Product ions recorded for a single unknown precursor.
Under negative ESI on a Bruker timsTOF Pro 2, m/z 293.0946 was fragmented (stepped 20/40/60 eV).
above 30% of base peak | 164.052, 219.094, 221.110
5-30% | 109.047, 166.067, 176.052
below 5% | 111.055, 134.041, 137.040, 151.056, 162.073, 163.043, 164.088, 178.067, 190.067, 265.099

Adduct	[M-H]-
Formula	C14H15FN2O4
Smiles	Cc1cc(C(=O)N2CCN(C(=O)C(=O)O)CC2)ccc1F
Name	2-[4-(4-fluoro-3-methylbenzoyl)piperazin-1-yl]-2-oxoacetic acid
